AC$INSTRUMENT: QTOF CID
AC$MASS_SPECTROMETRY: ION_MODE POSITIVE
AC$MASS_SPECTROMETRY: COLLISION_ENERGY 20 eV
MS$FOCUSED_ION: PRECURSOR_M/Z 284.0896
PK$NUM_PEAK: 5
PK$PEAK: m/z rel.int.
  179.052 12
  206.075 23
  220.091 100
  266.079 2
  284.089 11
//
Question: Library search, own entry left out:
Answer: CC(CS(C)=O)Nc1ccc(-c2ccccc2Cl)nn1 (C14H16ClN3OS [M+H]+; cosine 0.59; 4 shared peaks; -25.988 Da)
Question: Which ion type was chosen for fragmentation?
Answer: [M+H]+
Question: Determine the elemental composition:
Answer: C12H17N3OS2
Question: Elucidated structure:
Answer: Cc1nc(NCC(C)S(C)=O)c2c(C)csc2n1
